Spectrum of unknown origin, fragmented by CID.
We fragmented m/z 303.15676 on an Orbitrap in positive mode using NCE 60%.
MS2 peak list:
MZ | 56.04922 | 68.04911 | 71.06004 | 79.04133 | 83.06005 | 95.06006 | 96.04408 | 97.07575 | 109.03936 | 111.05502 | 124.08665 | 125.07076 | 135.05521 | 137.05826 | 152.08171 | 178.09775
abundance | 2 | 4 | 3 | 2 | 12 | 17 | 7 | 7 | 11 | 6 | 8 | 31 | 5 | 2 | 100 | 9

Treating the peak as [M+H]+ leaves a neutral of 303.15676 - 1.0073 = 302.1495 Da.
For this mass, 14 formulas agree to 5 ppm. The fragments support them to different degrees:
C14H18N6O2 +1.2 ppm, 100%
C11H19FN6O3 -2.6 ppm, 100%
C12H23N4O3P -4.3 ppm, 100%
C13H23ClN4O2 -4.9 ppm, 94%
Result: C14H18N6O2 (+1.2 ppm, RDBE 9). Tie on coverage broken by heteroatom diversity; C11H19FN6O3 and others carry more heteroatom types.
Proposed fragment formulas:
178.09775 C9H12N3O+, loss of C5H7N3O
152.08171 C7H10N3O+, loss of C7H9N3O
124.08665 C6H10N3+, loss of C8H9N3O2
109.03936 C5H5N2O+, loss of C9H14N4O
83.06005 C4H7N2+, loss of C10H12N4O2
Rough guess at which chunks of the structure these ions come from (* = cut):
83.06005 *N1CCN(*)CC1
Compound: COc1ccnc(N2CCN(c3nccn(C)c3=O)CC2)n1; Formula: C14H18N6O2
